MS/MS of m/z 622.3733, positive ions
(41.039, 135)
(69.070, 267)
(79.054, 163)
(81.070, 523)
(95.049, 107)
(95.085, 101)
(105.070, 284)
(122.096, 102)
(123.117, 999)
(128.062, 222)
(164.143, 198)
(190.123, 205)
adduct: [M+H-H2O]+
candidate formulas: C37H53NO8 (-0.8 ppm), C27H54ClF4N5O5 (+2.5 ppm), C29H57F4NO7S (-4.1 ppm); 150 CHNOPSFCl formulas within 5 ppm
formula: C37H53NO8
diagnostic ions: 69.070 = prenyl cation
rdbe: 12
class: Macrolides and analogues / Milbemycins
smiles: CON=C1CC2(CC3CC(CC=C(C)CC(C)C=CC=C4COC5C(O)C(C)=CC(C(=O)O3)C45O)O2)OC(C(C)=CC(C)C)C1C
name: Moxidectin
instrument: Orbitrap ID-X, MSn scans merged into one pseudo-MS2
collision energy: merged NCE 20/30/40/60
